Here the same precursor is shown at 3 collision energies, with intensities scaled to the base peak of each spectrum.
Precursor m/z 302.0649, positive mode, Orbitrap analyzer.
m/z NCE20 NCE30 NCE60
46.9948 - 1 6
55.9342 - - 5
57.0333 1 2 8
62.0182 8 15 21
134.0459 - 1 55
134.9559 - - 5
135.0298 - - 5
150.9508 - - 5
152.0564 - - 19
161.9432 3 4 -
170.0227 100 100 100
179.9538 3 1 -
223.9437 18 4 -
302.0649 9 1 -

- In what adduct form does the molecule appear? [M+H]+
- Major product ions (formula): 170.0227 C5H5ClN5+, 134.0459 C5H4N5+
- Which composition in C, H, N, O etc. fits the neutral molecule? C10H12ClN5O4
- Which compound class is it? Nucleosides, nucleotides, and analogues / Purine nucleosides
- Name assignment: 2-Chloroadenosine
- SMILES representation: OC1C(O)C(CO)OC1n1cnc2c(N)nc(Cl)nc21
